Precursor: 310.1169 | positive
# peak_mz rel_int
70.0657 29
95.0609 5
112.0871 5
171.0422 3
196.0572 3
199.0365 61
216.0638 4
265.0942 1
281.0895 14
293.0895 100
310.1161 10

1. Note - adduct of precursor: [M+H]+
2. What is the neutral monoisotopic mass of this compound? 309.1089
3. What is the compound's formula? C15H14F3N3O
4. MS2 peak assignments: 293.0895 C15H12F3N2O+; 281.0895 C14H12F3N2O+; 112.0871 C5H10N3+; 95.0609 C5H7N2+; 70.0657 C4H8N+
5. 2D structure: NC1(c2noc(C=Cc3cccc(C(F)(F)F)c3)n2)CCC1
6. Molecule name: 1-(5-{2-[3-(trifluoromethyl)phenyl]ethenyl}-1,2,4-oxadiazol-3-yl)cyclobutan-1-amine
7. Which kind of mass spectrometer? Bruker timsTOF Pro 2
8. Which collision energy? 20 eV
9. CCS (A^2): 184.1
